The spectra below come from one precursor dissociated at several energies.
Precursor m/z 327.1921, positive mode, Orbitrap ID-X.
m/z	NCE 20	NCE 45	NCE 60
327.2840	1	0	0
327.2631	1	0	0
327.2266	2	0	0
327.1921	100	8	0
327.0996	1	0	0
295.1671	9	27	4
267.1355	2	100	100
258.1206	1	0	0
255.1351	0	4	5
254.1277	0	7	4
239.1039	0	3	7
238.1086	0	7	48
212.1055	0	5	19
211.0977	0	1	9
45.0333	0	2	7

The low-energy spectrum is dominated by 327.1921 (C17H23N6O+), the high-energy spectrum by 267.1355 (C14H15N6+).
Which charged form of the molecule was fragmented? [M+H]+. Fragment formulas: 295.1671 C16H19N6+, 267.1355 C14H15N6+, 238.1086 C13H12N5+. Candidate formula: C17H22N6O. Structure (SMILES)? COCCCNc1nc(Nc2ccccc2C)c2cnn(C)c2n1.
